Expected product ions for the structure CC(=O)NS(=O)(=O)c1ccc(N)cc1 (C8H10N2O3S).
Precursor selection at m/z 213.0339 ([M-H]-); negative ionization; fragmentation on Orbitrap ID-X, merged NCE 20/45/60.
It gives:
41.998:14 58.029:11 108.021:9 109.029:9 171.023:14 195.023:8 213.034:100
